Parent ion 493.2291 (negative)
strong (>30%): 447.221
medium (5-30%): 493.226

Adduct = [M+HCOO]-
Candidate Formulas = C21H36O10 (+0.1 ppm), C16H33N8O5P (-0.6 ppm), C13H31F3N10O2S (+1.1 ppm); 67 CHNOPSFCl formulas within 5 ppm
Formula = C21H36O10
Precursor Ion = C22H37O12-
Class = Terpene glycosides
Smiles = CC1(C)C2CCC(COC3OC(COC4OCC(O)(CO)C4O)C(O)C(O)C3O)C1C2
Instrument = Orbitrap ID-X
Collision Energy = 15% (normalized)
